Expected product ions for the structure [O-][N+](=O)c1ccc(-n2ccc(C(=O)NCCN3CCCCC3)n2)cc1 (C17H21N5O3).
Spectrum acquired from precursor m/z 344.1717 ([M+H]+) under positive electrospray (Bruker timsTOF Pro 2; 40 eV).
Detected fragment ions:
m/z:259.083; i:1.000
m/z:215.057; i:0.730
m/z:216.041; i:0.553
m/z:213.090; i:0.214
m/z:112.112; i:0.107
m/z:169.064; i:0.082
m/z:170.048; i:0.053
m/z:86.097; i:0.043
m/z:229.084; i:0.022
